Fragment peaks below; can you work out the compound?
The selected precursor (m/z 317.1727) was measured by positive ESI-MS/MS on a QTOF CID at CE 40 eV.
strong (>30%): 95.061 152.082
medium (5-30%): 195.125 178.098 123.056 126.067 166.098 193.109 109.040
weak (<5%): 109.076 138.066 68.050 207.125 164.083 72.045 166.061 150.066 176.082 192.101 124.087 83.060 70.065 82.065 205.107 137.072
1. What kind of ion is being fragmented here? [M+H]+
2. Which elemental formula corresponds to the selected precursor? C15H21N6O2+
3. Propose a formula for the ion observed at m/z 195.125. C9H15N4O+
4. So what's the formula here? C15H20N6O2
5. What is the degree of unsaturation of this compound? 9
6. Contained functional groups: amide, methoxy, piperazine, pyrazole, pyrimidine
7. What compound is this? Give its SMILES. COc1ccnc(N2CCN(C(=O)Cn3cc(C)cn3)CC2)n1
